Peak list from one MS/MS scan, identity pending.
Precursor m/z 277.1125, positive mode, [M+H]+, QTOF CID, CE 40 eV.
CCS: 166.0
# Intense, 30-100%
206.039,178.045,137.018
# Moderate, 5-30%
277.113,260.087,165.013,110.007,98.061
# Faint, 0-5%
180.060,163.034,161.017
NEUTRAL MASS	276.1045
PRECURSOR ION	C13H17N4OS+
NEUTRAL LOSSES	H3N (ammonia) to 260.087, C4H9N (pyrrolidine) to 206.039
FORMULA	C13H16N4OS
GROUPS	amide; aniline nitrogen; pyrrolidine; thiophene; pyrimidine
SMILES	Cc1nc(N)c2c(C)c(C(=O)N3CCCC3)sc2n1
NAME	2,5-dimethyl-6-(pyrrolidine-1-carbonyl)thieno[2,3-d]pyrimidin-4-amine
